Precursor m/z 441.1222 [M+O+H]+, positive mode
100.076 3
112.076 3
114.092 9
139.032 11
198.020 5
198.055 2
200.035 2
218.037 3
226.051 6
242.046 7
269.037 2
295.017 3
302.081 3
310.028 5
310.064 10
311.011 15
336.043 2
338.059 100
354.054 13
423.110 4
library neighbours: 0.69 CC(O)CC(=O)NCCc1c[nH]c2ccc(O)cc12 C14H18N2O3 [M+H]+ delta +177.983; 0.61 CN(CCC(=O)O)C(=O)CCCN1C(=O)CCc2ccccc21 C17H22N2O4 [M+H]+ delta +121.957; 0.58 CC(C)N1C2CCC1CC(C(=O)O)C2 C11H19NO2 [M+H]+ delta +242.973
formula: C23H21ClN2O4
precursor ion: C23H22ClN2O5+
fragments: 338.059 C19H13ClNO3+; 310.064 C18H13ClNO2+; 226.051 C13H8NO3+; 198.020 C11H4NO3+; 114.092 C6H12NO+
diagnostic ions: 100.076 = methylene-morpholinium
smiles: O=C1c2oc3ccccc3c(=O)c2C(c2cccc(Cl)c2)N1CCN1CCOCC1
name: 1-(3-chlorophenyl)-2-[2-(morpholin-4-yl)ethyl]-1H,2H,3H,9H-chromeno[2,3-c]pyrrole-3,9-dione
instrument: Bruker timsTOF Pro 2
collision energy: 40 eV
ccs: 203.7
